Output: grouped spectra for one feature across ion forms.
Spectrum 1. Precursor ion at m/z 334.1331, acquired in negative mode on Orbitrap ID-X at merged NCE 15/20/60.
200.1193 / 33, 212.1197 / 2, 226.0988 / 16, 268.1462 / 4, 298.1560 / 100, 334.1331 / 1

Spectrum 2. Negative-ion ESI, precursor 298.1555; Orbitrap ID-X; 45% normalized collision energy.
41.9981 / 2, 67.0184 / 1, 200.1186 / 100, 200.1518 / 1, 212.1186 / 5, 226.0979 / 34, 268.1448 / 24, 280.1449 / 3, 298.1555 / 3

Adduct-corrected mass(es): 299.1637 from 334.1331 as [M+Cl]-, 299.1628 from 298.1555 as [M-H]-.
formula: C17H21N3O2
fragments: from the [M-H]- precursor, 280.1449 C17H18N3O-; 268.1448 C16H18N3O-; 226.0979 C13H12N3O-; 212.1186 C13H14N3-; 200.1186 C12H14N3-
smiles: Cc1cc(C)c(-c2cc(NC(=O)C3CCOC3)n[nH]2)cc1C
